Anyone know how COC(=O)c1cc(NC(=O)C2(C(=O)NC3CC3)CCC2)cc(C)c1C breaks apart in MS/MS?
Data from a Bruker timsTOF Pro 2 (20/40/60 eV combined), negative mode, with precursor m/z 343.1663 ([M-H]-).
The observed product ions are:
(343.1672, 50)
(260.1296, 7)
(178.0875, 100)
(163.0640, 18)
(138.0927, 6)
(119.0743, 34)
(98.0614, 7)
Ion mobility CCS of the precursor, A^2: 192.9
